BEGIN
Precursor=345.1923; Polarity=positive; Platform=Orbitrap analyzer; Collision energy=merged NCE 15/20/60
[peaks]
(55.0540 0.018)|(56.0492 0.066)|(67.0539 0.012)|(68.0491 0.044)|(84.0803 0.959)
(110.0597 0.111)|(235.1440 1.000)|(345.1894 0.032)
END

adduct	[M+H]+
formula	C18H24N4O3
smiles	Cc1ccc(OC2CCCN(C(=O)CCc3c(C)noc3C)C2)nn1
